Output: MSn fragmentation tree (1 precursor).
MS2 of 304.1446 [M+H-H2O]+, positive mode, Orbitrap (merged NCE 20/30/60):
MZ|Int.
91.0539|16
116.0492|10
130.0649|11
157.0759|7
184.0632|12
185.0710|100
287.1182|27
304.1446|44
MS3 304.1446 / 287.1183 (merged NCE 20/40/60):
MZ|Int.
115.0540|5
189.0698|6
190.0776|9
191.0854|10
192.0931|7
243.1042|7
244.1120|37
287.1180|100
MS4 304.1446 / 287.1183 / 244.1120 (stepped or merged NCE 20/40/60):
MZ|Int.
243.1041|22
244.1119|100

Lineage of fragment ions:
C19H18N3O+, minus H3N gives C19H15N2O+, minus CHNO gives C18H14N+
Formula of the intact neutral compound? C19H19N3O2
Deduced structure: OC(CNCc1cccc(Oc2ncccn2)c1)c1ccccc1
Known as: 1-phenyl-2-{[3-(2-pyrimidinyloxy)benzyl]amino}ethanol
